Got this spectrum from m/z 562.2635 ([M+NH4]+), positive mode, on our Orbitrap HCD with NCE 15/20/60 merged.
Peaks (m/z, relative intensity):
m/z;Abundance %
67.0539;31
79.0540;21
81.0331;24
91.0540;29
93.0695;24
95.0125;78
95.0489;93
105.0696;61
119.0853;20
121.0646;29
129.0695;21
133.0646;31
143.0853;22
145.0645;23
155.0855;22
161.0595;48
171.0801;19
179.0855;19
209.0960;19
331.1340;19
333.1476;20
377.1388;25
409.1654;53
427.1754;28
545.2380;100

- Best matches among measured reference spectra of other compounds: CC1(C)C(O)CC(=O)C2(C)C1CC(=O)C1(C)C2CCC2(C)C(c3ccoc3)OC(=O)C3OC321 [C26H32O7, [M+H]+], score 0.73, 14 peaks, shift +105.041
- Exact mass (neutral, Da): 544.2308
- Candidate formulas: C19H37ClF4N4O7 (+1.8 ppm), C29H36O10 (-2.2 ppm), C23H42Cl2N2O8 (-3.9 ppm), C20H33ClN10O6 (+4.4 ppm); 214 CHNOPSFCl formulas within 5 ppm
- Which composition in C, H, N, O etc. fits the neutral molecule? C29H36O10
- Which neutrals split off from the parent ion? H3N (ammonia from the adduct) to 545.2380
- Class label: Lipids and lipid-like molecules > Steroids and steroid derivatives > Steroid lactones
- Canonical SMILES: C12(C=CC(=O)OC)COC(C)(C)C1C(O)C(OC(C)=O)C1(C)C2CCC2(C)C(c3ccoc3)OC(=O)C3OC321
